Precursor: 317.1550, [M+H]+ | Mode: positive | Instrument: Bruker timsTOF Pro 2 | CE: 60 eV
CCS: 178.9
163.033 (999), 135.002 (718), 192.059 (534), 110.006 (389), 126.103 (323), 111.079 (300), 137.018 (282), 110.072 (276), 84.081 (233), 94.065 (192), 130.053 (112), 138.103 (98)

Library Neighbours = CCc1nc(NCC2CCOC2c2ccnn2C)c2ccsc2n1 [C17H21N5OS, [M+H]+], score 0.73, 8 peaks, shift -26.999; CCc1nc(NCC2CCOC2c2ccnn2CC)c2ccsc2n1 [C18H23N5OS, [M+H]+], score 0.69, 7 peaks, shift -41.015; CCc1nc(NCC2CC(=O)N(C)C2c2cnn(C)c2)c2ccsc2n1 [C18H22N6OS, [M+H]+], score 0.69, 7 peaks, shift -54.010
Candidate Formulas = C15H20N6S (+2.2 ppm), C12H18F2N6O2 (+5.7 ppm), C15H17FN6O (+9.3 ppm), C11H22F2N2O6 (+9.9 ppm); 43 CHNOPSFCl formulas within 10 ppm
Formula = C15H20N6S
Fragments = 192.059 C9H10N3S+, 163.033 C8H7N2S+, 135.002 C6H3N2S+, 126.103 C6H12N3+, 111.079 C5H9N3+
Rdbe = 9
Smiles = CCc1nc(NCc2nnc(C(C)C)n2C)c2ccsc2n1
Name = 2-ethyl-N-{[4-methyl-5-(propan-2-yl)-4H-1,2,4-triazol-3-yl]methyl}thieno[2,3-d]pyrimidin-4-amine
